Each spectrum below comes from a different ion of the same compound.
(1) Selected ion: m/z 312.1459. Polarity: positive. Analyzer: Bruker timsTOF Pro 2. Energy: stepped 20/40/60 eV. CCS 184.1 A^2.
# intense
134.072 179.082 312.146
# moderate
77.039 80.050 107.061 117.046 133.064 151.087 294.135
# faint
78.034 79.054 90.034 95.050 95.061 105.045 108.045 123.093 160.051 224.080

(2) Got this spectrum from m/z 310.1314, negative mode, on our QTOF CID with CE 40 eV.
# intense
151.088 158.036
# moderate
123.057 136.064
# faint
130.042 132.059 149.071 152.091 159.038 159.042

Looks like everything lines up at 311.1386 from 312.1459 as [M+H]+, 311.1387 from 310.1314 as [M-H]- neutral.
Empirical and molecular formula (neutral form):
C16H17N5O2
Major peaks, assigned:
from the [M-H]- precursor, 158.036 C8H4N3O-; 151.088 C8H11N2O-; 130.042 C7H4N3-; 123.057 C6H7N2O-
Annotated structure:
CCc1n[nH]c(=O)c(C(=O)Nc2ccc3[nH]ncc3c2)c1CC
